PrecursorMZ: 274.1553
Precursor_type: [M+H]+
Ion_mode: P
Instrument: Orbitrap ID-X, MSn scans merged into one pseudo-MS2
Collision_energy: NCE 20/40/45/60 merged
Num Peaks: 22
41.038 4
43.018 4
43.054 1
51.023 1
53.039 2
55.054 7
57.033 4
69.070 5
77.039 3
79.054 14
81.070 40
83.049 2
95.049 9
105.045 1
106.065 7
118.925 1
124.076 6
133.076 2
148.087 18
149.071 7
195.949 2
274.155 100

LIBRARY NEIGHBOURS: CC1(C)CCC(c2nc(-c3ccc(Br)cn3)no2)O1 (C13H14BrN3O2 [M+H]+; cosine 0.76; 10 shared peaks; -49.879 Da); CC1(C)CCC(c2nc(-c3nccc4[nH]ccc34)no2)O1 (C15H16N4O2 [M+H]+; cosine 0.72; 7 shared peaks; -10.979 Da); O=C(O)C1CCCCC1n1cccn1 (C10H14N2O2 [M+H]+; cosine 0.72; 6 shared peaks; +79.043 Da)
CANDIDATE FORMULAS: C7H21ClFN7O (0.0 ppm), C15H19N3O2 (+1.1 ppm), C8H19N9S (-1.4 ppm), C10H22F3N3S (-2.3 ppm), C10H20ClN7 (+4.2 ppm); 8 CHNOPSFCl formulas within 5 ppm
FORMULA: C15H19N3O2
FRAGMENTS: 148.087 C8H10N3+, 106.065 C7H8N+, 81.070 C6H9+, 79.054 C6H7+, 55.054 C4H7+
SMILES: O1CCCC(c2nc(-c3cc(C)cc(C)n3)no2)CC1
